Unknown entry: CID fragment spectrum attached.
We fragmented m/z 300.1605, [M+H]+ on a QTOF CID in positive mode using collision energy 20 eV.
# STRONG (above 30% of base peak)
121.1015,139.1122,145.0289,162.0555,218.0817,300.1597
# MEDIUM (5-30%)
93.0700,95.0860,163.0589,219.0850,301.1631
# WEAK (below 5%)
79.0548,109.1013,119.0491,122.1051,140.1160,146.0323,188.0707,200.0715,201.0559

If [M+H]+ is correct, the neutral compound is 300.1605 - 1.0073 = 299.1532 Da.
24 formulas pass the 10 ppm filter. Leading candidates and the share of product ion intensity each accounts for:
C9H23FN5O3P +3.2 ppm, 76%
C18H21NO3 +3.6 ppm, 90%
C8H19F2N7O3 +4.9 ppm, 55%
C12H22N5O2P +7.1 ppm, 58%
C11H18FN7O2 +8.8 ppm, 58%
C18H21NO3 is favoured by the fragmentation data (+3.6 ppm; RDBE 9).
Candidate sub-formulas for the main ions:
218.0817 C12H12NO3+, loss of C6H10
162.0555 C9H8NO2+, loss of C9H14O
145.0289 C9H5O2+, loss of C9H17NO
139.1122 C9H15O+, loss of C9H7NO2
121.1015 C9H13+, loss of C9H9NO3
95.0860 C7H11+, loss of C11H11NO3
93.0700 C7H9+, loss of C11H13NO3
The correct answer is N-{6-oxaspiro[4.5]decan-9-yl}-1-benzofuran-3-carboxamide, C18H21NO3, SMILES O=C(NC1CCOC2(CCCC2)C1)c1coc2ccccc12.
